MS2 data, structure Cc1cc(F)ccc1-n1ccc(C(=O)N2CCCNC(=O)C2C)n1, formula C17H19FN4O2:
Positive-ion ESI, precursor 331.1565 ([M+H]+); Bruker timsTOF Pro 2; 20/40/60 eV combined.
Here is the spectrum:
m/z (Th)	intensity [%]	annotation
84.0810	19	C5H10N+
160.0444	12	C9H5FN2+
202.0783	12	C11H9FN3+
203.0628	60	C11H8FN2O+
260.1202	20	C14H15FN3O+
303.1623	24	C16H20FN4O+
331.1570	100	C17H20FN4O2+
